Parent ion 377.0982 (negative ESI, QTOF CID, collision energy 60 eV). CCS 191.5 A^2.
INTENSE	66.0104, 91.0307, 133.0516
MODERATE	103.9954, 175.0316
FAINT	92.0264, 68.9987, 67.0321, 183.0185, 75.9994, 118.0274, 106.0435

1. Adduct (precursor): [M-H]-
2. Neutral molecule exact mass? 378.1052
3. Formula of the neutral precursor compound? C16H13F3N6O2
4. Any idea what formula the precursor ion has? C16H12F3N6O2-
5. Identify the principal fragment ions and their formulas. 175.0316 C9H4FN2O-, 133.0516 C6H5N4-, 103.9954 C3F2NO-
6. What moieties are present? amide; benzene ring; pyrimidine; trifluoromethyl
7. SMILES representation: Cc1ccnc2nc(C(=O)Nc3cccc(C(=O)NCC(F)(F)F)c3)nn12
8. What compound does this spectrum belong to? 7-methyl-N-{3-[(2,2,2-trifluoroethyl)carbamoyl]phenyl}-[1,2,4]triazolo[1,5-a]pyrimidine-2-carboxamide
